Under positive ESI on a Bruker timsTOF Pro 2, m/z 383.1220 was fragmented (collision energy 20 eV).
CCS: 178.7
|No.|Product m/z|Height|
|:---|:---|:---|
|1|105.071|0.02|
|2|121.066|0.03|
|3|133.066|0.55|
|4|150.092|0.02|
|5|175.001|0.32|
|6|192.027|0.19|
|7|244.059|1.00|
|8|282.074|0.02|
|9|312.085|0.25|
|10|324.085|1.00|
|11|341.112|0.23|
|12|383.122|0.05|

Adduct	[M+H]+
Neutral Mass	382.1140
Precursor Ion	C18H18F3N2O4+
Formula	C18H17F3N2O4
Smiles	C(C)(=O)NCc1ccc(C2CCCN2C(=O)c2cc(F)c(F)c(O)c2F)o1
